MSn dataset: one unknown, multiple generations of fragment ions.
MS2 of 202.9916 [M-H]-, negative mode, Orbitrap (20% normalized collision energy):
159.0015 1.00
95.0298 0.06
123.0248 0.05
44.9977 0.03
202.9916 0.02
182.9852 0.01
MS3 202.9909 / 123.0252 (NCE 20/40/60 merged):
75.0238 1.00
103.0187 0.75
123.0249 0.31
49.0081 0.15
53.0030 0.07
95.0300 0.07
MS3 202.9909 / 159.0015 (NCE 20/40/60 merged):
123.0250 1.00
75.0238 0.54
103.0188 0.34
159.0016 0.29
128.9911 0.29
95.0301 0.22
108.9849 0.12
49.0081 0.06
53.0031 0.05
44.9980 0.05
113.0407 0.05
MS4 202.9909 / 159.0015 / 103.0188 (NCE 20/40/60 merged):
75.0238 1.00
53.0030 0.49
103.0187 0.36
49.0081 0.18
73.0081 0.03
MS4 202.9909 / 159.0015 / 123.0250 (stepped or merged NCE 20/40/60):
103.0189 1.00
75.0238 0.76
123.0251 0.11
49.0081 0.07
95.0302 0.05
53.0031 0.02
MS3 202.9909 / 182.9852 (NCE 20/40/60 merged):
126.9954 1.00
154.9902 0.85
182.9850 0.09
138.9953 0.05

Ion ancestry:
C8H5ClFO3-, minus CHClO2 gives C7H4FO-
C8H5ClFO3-, minus CO2 gives C7H5ClFO-, minus ClFH2 gives C7H3O-
C8H5ClFO3-, minus CO2 gives C7H5ClFO-, minus ClH gives C7H4FO-
C8H5ClFO3-, minus FH gives C8H4ClO3-
formula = C8H6ClFO3
smiles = O=C(O)C(O)c1ccc(Cl)cc1F
